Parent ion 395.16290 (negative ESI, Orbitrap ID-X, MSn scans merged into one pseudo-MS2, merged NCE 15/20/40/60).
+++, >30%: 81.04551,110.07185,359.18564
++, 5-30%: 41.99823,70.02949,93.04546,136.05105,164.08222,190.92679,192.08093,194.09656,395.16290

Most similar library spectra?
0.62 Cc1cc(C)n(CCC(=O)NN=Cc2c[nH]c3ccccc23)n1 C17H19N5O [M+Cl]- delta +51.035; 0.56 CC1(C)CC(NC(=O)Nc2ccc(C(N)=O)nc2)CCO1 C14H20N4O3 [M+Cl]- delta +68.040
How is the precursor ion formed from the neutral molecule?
[M+Cl]-
Candidate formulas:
C9H29ClN10OS (0.0 ppm), C12H30FN4O5P (-0.8 ppm), C22H24N4O (-4.2 ppm), C14H26ClFN8 (-5.0 ppm); 26 CHNOPSFCl formulas within 5 ppm
Based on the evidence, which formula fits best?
C22H24N4O
Which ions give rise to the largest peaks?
359.18564 C22H23N4O-; 110.07185 C5H8N3-; 81.04551 C4H5N2-
What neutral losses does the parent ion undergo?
ClH (hydrogen chloride) to 359.18564
Substructures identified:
amide, tertiary amine, benzene ring, imidazole
Structure, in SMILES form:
O=C(NCCc1cnc[nH]1)C1CN(C(c2ccccc2)c2ccccc2)C1
